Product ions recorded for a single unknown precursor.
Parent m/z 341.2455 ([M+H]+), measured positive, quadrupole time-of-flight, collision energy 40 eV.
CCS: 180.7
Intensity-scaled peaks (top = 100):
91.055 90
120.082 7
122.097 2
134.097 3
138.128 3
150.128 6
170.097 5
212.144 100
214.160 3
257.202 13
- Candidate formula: C19H28N6
- Which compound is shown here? 2-benzyl-N-[1-(1-methyl-1H-1,2,3,4-tetrazol-5-yl)ethyl]-octahydro-1H-isoindol-4-amine
- Report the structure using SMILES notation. CC(NC1CCCC2CN(Cc3ccccc3)CC21)c1nnnn1C
